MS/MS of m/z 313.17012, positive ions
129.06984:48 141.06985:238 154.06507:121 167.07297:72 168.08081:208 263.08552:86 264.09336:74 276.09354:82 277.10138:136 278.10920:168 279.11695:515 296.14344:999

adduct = [M+H]+
neutral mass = 312.1626
formula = C22H20N2
precursor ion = C22H21N2+
smiles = c1cccc2c(C(N)C(N)c3cccc4ccccc34)cccc12
instrument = Orbitrap ID-X, MSn scans merged into one pseudo-MS2
collision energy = stepped or merged NCE 15/20/40/60
